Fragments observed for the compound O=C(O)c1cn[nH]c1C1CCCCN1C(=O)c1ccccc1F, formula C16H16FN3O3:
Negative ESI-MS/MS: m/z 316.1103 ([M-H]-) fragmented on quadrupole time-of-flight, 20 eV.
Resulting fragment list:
176.083 ... 6 [C9H10N3O-] | 183.057 ... 100 | 198.067 ... 30 [C11H8N3O-] | 234.104 ... 12 [C15H12N3-] | 252.114 ... 77 [C15H14N3O-] | 296.104 ... 12 [C16H14N3O3-] | 316.110 ... 44 [C16H15FN3O3-]
